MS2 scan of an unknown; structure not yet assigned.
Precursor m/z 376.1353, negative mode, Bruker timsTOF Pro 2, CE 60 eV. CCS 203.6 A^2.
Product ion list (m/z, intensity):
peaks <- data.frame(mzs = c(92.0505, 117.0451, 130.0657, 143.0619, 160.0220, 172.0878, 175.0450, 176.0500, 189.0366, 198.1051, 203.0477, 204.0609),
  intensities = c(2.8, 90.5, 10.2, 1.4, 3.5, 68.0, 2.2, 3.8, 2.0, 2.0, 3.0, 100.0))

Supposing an [M-H]- ion, M works out to 376.1353 + 1.0073 = 377.1426 Da.
Filtering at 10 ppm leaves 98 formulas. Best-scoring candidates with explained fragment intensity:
C19H19N7S +0.8 ppm, 100%
C16H20FN7OS -2.2 ppm, 100%
C17H21FN5O2P +2.4 ppm, 100%
C11H23N9O2S2 +2.6 ppm, 100%
C16H17F2N7O2 +3.7 ppm, 100%
Tied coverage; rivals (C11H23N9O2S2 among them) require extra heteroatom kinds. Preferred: C19H19N7S, +0.8 ppm, RDBE 14.
Taking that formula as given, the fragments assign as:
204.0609 C10H10N3S-, loss of C9H8N4
172.0878 C10H10N3-, loss of C9H8N4S
Compound: CCc1ccc(-c2nnc(SC(C)c3nnnn3-c3ccccc3)[nH]2)cc1; Formula: C19H19N7S
